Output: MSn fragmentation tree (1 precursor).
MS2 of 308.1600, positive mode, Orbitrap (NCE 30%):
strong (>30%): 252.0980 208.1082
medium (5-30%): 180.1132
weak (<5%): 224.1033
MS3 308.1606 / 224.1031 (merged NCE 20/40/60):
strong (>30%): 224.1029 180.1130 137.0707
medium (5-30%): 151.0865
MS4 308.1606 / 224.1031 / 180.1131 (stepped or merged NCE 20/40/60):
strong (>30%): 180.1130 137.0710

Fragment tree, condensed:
C15H22N3O4+, minus C5H8O gives C10H14N3O3+, minus CO2 gives C9H14N3O+
- Anyone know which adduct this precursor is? [M+H]+
- Proposed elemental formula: C15H21N3O4
- Molecule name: Tert-butyl 4-(2-methoxypyridin-4-yl)-3-oxopiperazine-1-carboxylate
- Give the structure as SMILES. O(C)c1cc(N2CCN(C(=O)OC(C)(C)C)CC2=O)ccn1
